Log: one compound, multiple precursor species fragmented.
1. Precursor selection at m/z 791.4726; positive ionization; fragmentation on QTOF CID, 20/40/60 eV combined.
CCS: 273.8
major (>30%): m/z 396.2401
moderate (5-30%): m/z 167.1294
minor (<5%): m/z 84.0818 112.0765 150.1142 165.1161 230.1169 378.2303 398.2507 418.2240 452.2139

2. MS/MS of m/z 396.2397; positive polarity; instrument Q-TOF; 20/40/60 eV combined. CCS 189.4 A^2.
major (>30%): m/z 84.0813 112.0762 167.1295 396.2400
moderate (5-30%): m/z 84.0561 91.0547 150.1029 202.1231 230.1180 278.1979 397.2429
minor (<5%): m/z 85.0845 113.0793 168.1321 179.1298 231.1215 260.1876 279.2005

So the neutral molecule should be 395.2327 from 791.4726 as [2M+H]+; 395.2324 from 396.2397 as [M+H]+.
{"formula": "C22H29N5O2", "fragments": "from the [2M+H]+ precursor, 396.2401 C22H30N5O2+; 230.1169 C14H16NO2+; 167.1294 C8H15N4+; 84.0818 C5H10N+", "smiles": "N1(C(=O)Cc2ccccc2)CCCC(C(=O)N2CCCCC2c2n[nH]c(C)n2)C1", "name": "1-{3-[2-(5-methyl-1H-1,2,4-triazol-3-yl)piperidine-1-carbonyl]piperidin-1-yl}-2-phenylethan-1-one"}
